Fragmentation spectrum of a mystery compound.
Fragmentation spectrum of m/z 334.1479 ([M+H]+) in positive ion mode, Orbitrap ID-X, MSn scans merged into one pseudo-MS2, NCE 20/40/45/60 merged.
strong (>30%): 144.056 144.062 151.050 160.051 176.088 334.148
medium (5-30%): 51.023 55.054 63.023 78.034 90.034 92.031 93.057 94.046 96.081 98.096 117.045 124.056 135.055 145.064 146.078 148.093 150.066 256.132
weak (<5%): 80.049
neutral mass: 333.1401
precursor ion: C16H18F2N5O+
fragments: 150.066 C7H8N3O+, 146.078 C7H10F2N+, 144.056 C8H6N3+, 135.055 C7H7N2O+, 98.096 C6H12N+, 96.081 C6H10N+, 63.023 C5H3+, 51.023 C4H3+
formula: C16H17F2N5O
rdbe: 10
groups: tertiary amine; pyridine; piperidine; imidazole
smiles: FC(F)CN1CCC(c2nc(-c3ccn4cncc4c3)no2)CC1
